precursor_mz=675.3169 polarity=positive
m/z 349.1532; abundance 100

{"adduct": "[2M+Na]+", "formula": "C19H22N2O3", "fragments": "349.1532 C19H22N2NaO3+", "instrument": "Bruker timsTOF Pro 2", "collision_energy": "stepped 20/40/60 eV", "ccs": "263.1"}
